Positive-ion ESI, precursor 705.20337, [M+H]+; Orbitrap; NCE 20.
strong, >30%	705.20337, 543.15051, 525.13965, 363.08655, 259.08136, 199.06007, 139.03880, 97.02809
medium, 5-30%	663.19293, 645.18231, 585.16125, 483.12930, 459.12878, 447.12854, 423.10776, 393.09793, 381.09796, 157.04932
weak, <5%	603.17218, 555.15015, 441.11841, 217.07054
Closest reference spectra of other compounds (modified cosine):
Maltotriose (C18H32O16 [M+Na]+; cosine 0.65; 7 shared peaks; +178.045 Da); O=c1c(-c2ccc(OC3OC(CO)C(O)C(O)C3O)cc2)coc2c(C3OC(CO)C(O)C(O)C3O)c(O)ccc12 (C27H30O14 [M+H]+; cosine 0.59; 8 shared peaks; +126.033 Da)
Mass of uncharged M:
704.1952
Identify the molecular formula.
C33H36O17
What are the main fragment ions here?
543.15051 C27H27O12+; 525.13965 C27H25O11+; 363.08655 C21H15O6+; 259.08136 C11H15O7+; 199.06007 C9H11O5+; 157.04932 C7H9O4+; 139.03880 C7H7O3+; 97.02809 C5H5O2+
NEUTRAL_LOSSES:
C6H10O5 (an anhydrohexose) to 543.15051; C6H12O6 (a hexose) to 525.13965
Ontology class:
Flavonoid glycosides
Report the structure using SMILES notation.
COc1c(C2OCC(OC(C)=O)C(OC(C)=O)C2OC(C)=O)c(O)cc2oc(-c3ccc(OC4OC(CO)C(O)C(O)C4O)cc3)cc(=O)c12
